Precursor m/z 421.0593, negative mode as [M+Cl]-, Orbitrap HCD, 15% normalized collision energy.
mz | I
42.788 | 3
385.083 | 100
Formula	C22H14N2O5
Groups	carboxylic acid; amide; imide; benzene ring
Smiles	O=C(O)c1cccc(NC(=O)c2ccc3c(c2)C(=O)N(c2ccccc2)C3=O)c1
Name	3-{[(1,3-dioxo-2-phenyl-2,3-dihydro-1H-isoindol-5-yl)carbonyl]amino}benzoic acid
